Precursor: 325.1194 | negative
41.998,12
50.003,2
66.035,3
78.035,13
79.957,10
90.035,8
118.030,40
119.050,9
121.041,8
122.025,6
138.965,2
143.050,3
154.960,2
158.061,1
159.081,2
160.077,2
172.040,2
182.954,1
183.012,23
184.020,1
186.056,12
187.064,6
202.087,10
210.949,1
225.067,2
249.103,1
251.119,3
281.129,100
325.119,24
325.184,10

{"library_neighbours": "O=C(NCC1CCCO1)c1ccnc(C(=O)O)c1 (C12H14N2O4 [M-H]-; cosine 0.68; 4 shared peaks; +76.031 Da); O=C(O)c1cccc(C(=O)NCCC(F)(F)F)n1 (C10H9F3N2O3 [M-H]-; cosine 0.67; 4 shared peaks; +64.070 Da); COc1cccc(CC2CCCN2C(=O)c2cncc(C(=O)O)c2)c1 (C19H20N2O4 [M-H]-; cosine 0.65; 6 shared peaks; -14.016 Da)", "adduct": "[M-H]-", "formula": "C18H18N2O4", "groups": "carboxylic acid; amide; methoxy; benzene ring; pyridine", "smiles": "COc1ccc(C(NC(=O)c2cc(C(=O)O)ccn2)C2CC2)cc1", "instrument": "Orbitrap ID-X, MSn scans merged into one pseudo-MS2", "collision_energy": "merged NCE 20/30/40/45/60"}
